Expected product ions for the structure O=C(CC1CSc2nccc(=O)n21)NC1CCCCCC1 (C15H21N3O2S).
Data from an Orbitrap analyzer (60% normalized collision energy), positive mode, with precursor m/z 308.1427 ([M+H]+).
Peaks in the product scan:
55.0540: 15
56.0493: 7
67.0176: 2
68.0128: 4
80.0492: 3
84.0441: 100
97.1009: 4
108.0442: 51
129.0116: 2
167.0274: 34
180.1385: 4
195.0224: 9
